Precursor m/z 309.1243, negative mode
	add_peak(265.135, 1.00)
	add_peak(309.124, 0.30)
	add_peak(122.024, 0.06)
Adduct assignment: [M-H]-. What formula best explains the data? C18H18N2O3. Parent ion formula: C18H17N2O3-. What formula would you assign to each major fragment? 265.135 C17H17N2O-, 122.024 C6H4NO2-. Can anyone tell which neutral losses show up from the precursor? CO2 (carbon dioxide) to 265.135. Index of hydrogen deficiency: 11. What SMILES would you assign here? O=C(O)c1cncc(C(=O)N2CCCCCc3ccccc32)c1. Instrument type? Bruker timsTOF Pro 2. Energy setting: 20 eV. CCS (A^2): 197.1.
